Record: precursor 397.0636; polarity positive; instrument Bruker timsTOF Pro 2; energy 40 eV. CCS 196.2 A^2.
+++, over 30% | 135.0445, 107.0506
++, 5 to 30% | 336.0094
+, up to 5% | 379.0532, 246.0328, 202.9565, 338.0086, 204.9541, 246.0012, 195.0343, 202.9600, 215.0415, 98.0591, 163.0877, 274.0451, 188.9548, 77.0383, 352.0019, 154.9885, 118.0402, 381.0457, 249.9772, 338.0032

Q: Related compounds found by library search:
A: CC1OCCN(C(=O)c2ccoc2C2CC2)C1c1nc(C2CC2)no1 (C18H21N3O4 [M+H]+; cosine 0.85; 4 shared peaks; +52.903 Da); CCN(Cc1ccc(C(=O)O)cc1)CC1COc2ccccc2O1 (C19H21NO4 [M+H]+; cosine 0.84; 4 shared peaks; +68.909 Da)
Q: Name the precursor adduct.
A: [M+H]+
Q: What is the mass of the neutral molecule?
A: 396.0547
Q: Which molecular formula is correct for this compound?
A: C17H17ClN2O5S
Q: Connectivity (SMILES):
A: CN(C)S(=O)(=O)c1ccc(Cl)c(C(=O)NCc2ccc(C(=O)O)cc2)c1
